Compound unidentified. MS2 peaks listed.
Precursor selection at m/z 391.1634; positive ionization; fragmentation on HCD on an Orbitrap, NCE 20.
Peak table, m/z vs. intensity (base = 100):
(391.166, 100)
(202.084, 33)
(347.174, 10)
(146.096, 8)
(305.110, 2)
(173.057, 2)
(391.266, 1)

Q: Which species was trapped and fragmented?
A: [M+H]+
Q: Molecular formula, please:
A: C21H21F3N2O2
Q: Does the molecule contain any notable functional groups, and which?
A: tertiary amine; carbamate; benzene ring; piperidine; trifluoromethyl
Q: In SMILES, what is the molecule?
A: O=C1Nc2ccccc2C2(CCN(CCc3ccc(C(F)(F)F)cc3)CC2)O1
